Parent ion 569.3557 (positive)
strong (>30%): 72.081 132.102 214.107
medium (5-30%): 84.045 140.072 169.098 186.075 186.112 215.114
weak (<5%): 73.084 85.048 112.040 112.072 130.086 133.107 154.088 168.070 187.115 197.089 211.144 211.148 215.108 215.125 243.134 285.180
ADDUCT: [2M+H]+
FORMULA: C14H24N2O4
SMILES: CCOC(=O)CN(CC)C(=O)C1CC(=O)N(C(C)C)C1
NAME: ethyl 2-{N-ethyl-1-[5-oxo-1-(propan-2-yl)pyrrolidin-3-yl]formamido}acetate
INSTRUMENT: Bruker timsTOF Pro 2
COLLISION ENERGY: 60 eV
CCS: 240.2
